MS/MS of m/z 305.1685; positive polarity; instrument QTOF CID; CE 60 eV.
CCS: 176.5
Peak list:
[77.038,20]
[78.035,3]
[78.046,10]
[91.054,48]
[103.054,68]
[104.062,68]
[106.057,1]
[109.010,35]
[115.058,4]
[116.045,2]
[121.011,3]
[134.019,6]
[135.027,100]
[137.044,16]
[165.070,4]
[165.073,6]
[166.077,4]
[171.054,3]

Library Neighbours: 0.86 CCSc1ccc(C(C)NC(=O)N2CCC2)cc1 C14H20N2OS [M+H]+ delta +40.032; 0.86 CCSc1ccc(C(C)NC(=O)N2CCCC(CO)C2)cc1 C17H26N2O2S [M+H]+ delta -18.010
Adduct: [M+H-H2O]+
Candidate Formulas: C17H26N2O2S (+0.9 ppm), C14H24F2N2O4 (+4.3 ppm), C13H22N8S (+9.2 ppm); 28 CHNOPSFCl formulas within 10 ppm
Formula: C17H26N2O2S
Precursor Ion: C17H25N2OS+
Groups: alcohol, urea, thioether, benzene ring
Smiles: CCSc1ccc(C(C)NC(=O)NCC2CCC(O)C2)cc1
